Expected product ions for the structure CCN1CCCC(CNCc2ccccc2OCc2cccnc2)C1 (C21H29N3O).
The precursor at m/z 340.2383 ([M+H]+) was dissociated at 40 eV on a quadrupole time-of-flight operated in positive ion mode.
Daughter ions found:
[92.049, 1.00] [C6H6N+]  [198.092, 0.81] [C13H12NO+]  [126.127, 0.21] [C8H16N+]  [170.096, 0.21] [C12H12N+]  [72.080, 0.10] [C4H10N+]  [167.072, 0.10] [C12H9N+]  [110.096, 0.09] [C7H12N+]  [183.067, 0.09] [C12H9NO+]  [112.112, 0.05] [C7H14N+]  [91.054, 0.04] [C7H7+]  [196.073, 0.03] [C13H10NO+]  [141.139, 0.03] [C8H17N2+]  [197.083, 0.03] [C13H11NO+]  [65.039, 0.03] [C5H5+]  [98.097, 0.03] [C6H12N+]  [156.084, 0.03]
Ion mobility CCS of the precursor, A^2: 177.5
